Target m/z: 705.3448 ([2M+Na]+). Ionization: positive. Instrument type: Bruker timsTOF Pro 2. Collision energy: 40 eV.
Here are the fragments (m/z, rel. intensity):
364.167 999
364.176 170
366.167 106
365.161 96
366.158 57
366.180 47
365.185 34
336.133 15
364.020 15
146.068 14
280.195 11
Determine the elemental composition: C16H27N3O3S. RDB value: 5.
